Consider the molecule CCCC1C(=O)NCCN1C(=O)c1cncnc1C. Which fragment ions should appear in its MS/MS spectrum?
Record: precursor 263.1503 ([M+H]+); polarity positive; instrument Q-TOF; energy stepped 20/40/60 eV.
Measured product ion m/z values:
abundant (> 30 %)	121.040 [C6H5N2O+],164.082 [C8H10N3O+],235.156 [C12H19N4O+],263.151 [C13H19N4O2+]
less abundant (5–30 %)	66.034 [C4H4N+],72.081 [C4H10N+],93.045 [C5H5N2+],94.029 [C5H4NO+],96.044 [C5H6NO+],123.056 [C6H7N2O+],143.118 [C7H15N2O+],218.129 [C12H16N3O+],236.139 [C12H18N3O2+]
low abundance (≤ 5 %)	94.054 [C5H6N2+],98.097 [C6H12N+],115.123 [C6H15N2+],137.070 [C7H9N2O+],193.086 [C9H11N3O2+],217.146 [C12H17N4+]
Collision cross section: 163.1
